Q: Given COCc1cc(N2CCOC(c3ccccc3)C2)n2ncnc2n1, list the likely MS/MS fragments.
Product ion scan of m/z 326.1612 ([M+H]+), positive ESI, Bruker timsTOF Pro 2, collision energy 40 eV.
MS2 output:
206.1045 100% "C9H12N5O+", 174.0779 88% "C8H8N5+", 121.0519 86% "C5H5N4+", 326.1621 76% "C17H20N5O2+", 175.0854 70%, 149.0714 26%, 147.0673 25% "C7H7N4+", 179.0825 21%, 120.0566 19%, 133.0516 18% "C6H5N4+", 106.0410 18%, 80.0506 17%, 148.0733 16%, 250.1088 12% "C14H12N5+", 295.1431 11% "C16H17N5O+", 162.0790 11% "C7H8N5+", 164.0603 10%, 223.0991 9%, 178.0857 7%, 105.0456 7%
